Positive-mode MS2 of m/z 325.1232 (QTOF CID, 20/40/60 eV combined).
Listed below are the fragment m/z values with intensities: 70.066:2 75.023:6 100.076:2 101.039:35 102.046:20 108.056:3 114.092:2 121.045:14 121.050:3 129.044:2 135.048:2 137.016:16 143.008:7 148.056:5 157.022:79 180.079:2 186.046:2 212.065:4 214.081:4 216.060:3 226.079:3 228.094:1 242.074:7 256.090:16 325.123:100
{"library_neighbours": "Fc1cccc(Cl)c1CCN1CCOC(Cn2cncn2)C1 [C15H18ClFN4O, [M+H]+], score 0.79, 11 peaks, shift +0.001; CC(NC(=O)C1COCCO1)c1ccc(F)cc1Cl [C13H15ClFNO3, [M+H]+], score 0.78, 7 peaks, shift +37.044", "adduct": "[M+H]+", "neutral_mass": "324.1153", "candidate_formulas": "C15H18ClFN4O (+1.9 ppm), C13H17FN6OS (-2.9 ppm), C16H21FN2S2 (+9.0 ppm); 57 CHNOPSFCl formulas within 10 ppm", "formula": "C15H18ClFN4O", "rdbe": "8", "smiles": "Fc1cccc(Cl)c1CCN1CCOC(Cn2ccnn2)C1"}
